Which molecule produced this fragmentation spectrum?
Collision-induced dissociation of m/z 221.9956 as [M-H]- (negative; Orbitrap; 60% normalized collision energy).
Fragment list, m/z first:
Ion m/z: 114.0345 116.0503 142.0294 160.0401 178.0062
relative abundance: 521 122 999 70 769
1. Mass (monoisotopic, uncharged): 223.0036
2. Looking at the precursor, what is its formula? C10H5ClNO3-
3. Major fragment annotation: 178.0062 C9H5ClNO-, 142.0294 C9H4NO-, 114.0345 C8H4N-
4. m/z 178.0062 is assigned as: C9H5ClNO-
5. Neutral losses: CO2 (carbon dioxide) to 178.0062
6. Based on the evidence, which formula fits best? C10H6ClNO3
7. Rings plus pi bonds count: 8
8. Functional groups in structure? carboxylic acid; benzene ring; pyridine; aryl chloride
9. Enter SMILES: O=C(O)c1c[nH]c2ccc(Cl)cc2c1=O
10. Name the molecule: 6-Chloro-4-hydroxyquinoline-3-carboxylic acid
